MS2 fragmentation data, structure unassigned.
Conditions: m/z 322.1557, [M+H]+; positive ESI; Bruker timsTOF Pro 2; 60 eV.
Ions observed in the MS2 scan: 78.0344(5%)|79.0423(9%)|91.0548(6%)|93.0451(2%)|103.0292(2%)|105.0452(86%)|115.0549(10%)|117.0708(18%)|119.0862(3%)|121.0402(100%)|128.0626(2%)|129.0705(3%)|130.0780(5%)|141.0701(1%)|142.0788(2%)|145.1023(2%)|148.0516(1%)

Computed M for [M+H]+: 322.1557 - 1.0073 = 321.1484
Entry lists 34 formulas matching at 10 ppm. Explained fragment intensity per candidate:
C16H20FN3O3 -1.4 ppm, 100%
C10H21FN7O2P +1.8 ppm, 98%
C19H19N3O2 +2.2 ppm, 100%
C12H16FN9O +7.0 ppm, 100%
C16H23N3O2S -8.3 ppm, 100%
Equal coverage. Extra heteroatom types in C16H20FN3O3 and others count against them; C19H19N3O2 stands (+2.2 ppm, RDBE 12).
Interpreting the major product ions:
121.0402 C6H5N2O+, loss of C13H15NO
117.0708 C9H9+, loss of C10H11N3O2
115.0549 C9H7+, loss of C10H13N3O2
105.0452 C6H5N2+, loss of C13H15NO2
79.0423 C5H5N+, loss of C14H15N2O2
Product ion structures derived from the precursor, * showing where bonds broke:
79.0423 *c1ccncc1
The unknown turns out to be 4-{5-[4-(4-methylphenyl)oxan-4-yl]-1,2,4-oxadiazol-3-yl}pyridine; its formula is C19H19N3O2 and its SMILES is Cc1ccc(C2(c3nc(-c4ccncc4)no3)CCOCC2)cc1.
Other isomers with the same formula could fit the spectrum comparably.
